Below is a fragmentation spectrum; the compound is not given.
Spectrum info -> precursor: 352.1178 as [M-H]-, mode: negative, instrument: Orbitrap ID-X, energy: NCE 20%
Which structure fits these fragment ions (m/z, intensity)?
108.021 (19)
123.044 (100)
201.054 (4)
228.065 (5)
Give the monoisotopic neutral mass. 353.1263. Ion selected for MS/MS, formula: C20H18NO5-. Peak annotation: 228.065 C13H10NO3-, 123.044 C7H7O2-, 108.021 C6H4O2-. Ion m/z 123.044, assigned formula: C7H7O2-. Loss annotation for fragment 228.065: C7H8O2. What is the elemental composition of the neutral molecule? C20H19NO5. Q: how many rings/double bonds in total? 12. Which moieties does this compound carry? ester; amide; methoxy; benzene ring; alkyne. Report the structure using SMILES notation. COC(=O)c1ccc(C(=O)NCC#CCOc2ccccc2OC)cc1.
